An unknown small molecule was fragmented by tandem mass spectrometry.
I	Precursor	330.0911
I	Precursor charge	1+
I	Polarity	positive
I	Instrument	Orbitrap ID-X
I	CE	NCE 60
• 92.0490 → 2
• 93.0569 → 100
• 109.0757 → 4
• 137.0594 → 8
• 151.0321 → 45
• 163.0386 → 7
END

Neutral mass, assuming [M+H]+: 330.0911 - 1.0073 = 329.0838 Da.
Even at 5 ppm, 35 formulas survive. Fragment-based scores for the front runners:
C16H15N3O3S +1.2 ppm, 100%
C13H16FN3O4S -2.2 ppm, 100%
C11H16ClN7OS +3.8 ppm, 100%
C10H16N7O2PS +4.4 ppm, 100%
C13H13F2N3O5 +4.5 ppm, 100%
Explained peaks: C16H15N3O3S ties C13H13F2N3O5. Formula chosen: C16H15N3O3S (+1.2 ppm, RDBE 11).
Key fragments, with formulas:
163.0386 C9H7O3+, loss of C7H9N3S
151.0321 C7H7N2S+, loss of C9H9NO3
137.0594 C8H9O2+, loss of C8H7N3OS
109.0757 C6H9N2+, loss of C10H7NO3S
93.0569 C6H7N+, loss of C10H9N2O3S
Assign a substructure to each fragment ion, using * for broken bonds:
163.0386 *C(=O)c1ccc2c(c1)OCCO2
151.0321 *C(=S)NCc1cccnc1
137.0594 *c1ccc2c(c1)OCCO2
109.0757 *NCc1cccnc1
Compound: O=C(NC(=S)NCc1cccnc1)c1ccc2c(c1)OCCO2; Formula: C16H15N3O3S
